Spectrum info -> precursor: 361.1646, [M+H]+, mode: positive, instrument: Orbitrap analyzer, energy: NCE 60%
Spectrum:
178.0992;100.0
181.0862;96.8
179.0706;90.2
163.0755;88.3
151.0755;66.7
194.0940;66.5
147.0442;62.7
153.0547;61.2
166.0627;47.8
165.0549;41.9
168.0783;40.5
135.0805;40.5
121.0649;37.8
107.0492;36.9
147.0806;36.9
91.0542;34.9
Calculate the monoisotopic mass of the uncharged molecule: 360.1573
Top-ranked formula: C20H24O6
Fragmentation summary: 181.0862 C10H13O3+; 179.0706 C10H11O3+; 178.0992 C11H14O2+
Compound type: Benzenoids > Benzene and substituted derivatives > Phenylpropanes
Output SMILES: COc1cc(C=O)ccc1OC(C)Cc1cc(OC)c(OC)c(OC)c1
